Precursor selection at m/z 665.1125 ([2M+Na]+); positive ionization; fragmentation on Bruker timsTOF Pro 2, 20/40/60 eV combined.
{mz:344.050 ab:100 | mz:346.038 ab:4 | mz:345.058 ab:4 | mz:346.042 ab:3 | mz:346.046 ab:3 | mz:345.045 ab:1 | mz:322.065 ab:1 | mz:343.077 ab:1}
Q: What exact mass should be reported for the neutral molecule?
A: 321.0606
Q: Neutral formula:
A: C14H15N3O2S2
